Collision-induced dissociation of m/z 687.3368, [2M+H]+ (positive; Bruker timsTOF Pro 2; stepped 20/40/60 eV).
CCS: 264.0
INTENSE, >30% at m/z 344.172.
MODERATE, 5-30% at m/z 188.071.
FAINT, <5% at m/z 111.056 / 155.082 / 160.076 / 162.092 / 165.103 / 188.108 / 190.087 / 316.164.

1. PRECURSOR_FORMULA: C34H43N10O6+
2. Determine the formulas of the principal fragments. 344.172 C17H22N5O3+; 111.056 C5H7N2O+
3. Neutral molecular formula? C17H21N5O3
4. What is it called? 4-[(4aR,7aS)-octahydropyrrolo[3,4-b][1,4]oxazine-4-carbonyl]-1-(4-methoxyphenyl)-5-methyl-1H-1,2,3-triazole
5. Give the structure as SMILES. COc1ccc(-n2nnc(C(=O)N3CCOC4CNCC43)c2C)cc1
